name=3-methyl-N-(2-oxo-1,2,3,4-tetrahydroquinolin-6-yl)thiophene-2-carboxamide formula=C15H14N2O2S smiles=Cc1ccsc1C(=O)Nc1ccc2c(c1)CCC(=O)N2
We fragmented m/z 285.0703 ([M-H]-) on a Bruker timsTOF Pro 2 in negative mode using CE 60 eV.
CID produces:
70.9964 742
96.0017 38
96.0039 188
97.0119 999
144.0355 48
157.0416 204
159.0549 65
185.0352 162
185.0384 25
187.0531 88
Collision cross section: 170.2
